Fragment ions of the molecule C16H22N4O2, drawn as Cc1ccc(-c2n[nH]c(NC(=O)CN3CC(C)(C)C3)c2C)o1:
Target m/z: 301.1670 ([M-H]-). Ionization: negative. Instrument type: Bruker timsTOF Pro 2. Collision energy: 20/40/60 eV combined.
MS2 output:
>30% at m/z 176.0829; 202.0622; 301.1676.
5-30% at m/z 132.0564; 134.0718; 160.0512; 245.1050.
<5% at m/z 158.0362.
CCS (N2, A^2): 183.2
